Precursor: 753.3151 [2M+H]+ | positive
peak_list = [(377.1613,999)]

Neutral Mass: 376.1535
Formula: C21H20N4O3
Instrument: Bruker timsTOF Pro 2
Collision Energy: 20 eV
Ccs: 267.7
